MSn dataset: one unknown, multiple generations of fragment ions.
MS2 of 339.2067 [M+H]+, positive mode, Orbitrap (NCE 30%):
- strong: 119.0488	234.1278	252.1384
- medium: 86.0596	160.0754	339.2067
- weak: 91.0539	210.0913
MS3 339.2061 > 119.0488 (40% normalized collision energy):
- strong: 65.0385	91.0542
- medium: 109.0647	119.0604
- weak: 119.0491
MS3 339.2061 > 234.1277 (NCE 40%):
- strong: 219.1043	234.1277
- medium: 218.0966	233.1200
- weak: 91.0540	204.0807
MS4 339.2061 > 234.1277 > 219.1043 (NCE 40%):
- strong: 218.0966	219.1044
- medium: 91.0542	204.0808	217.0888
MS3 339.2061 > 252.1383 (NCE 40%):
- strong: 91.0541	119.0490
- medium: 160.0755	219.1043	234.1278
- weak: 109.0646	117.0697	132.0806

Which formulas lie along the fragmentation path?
C21H27N2O2+ -(C13H20N2O)-> C8H7O+
C21H27N2O2+ -(C4H11NO2)-> C17H16N+ -(CH3)-> C16H13N+
C21H27N2O2+ -(C4H9NO)-> C17H18NO+
- Provide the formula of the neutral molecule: C21H26N2O2
- Top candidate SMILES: CC(C)c1ccccc1NC(=O)c1ccc(CN2CCOCC2)cc1
- Compound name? N-(2-isopropylphenyl)-4-(4-morpholinylmethyl)benzamide
